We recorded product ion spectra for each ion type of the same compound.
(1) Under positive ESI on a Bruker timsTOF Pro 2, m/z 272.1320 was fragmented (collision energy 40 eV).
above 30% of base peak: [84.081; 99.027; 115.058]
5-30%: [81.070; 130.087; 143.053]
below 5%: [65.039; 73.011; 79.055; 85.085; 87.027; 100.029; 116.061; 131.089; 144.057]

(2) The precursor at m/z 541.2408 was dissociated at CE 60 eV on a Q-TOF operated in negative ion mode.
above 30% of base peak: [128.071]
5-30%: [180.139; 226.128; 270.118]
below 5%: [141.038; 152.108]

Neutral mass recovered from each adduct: 271.1247 from 272.1320 as [M+H]+; 271.1240 from 541.2408 as [2M-H]-.
Q: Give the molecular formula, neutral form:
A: C13H21NO3S
Q: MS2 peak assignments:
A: from the [2M-H]- precursor, 270.118 C13H20NO3S-, 226.128 C12H20NOS-, 180.139 C11H18NO-, 128.071 C6H10NO2-
Q: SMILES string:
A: O=C(O)C1CCCCN1C(=O)CC1CCSCC1
